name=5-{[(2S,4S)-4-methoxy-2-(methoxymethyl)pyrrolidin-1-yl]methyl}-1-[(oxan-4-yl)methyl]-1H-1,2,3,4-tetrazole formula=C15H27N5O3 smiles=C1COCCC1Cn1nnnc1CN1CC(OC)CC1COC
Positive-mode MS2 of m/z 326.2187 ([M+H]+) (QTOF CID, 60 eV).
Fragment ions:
big peaks (> 30 %): [86.0613, 94.0663, 96.0817, 158.1185]
mid-size peaks (5–30 %): [71.0505, 97.0658, 126.0923, 128.1082]
CCS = 180.3
